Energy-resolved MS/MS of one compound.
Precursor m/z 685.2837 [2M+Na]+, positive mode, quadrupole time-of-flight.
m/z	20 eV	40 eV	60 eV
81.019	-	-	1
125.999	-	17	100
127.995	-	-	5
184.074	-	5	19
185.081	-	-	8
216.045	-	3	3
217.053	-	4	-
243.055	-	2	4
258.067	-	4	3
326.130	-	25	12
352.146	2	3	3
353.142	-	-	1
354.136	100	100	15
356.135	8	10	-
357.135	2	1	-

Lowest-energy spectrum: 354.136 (C16H21N5NaOS+) on top. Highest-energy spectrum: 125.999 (C3H5NNaOS+) on top.
Which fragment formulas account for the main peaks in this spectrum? 354.136 C16H21N5NaOS+; 184.074 C10H11NNaO+; 125.999 C3H5NNaOS+
Write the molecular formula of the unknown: C16H21N5OS
Can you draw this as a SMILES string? CNC(=O)C(Cc1ccccc1)Sc1nnnn1C1CCCC1
What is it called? 2-[(1-cyclopentyl-1H-1,2,3,4-tetrazol-5-yl)sulfanyl]-N-methyl-3-phenylpropanamide
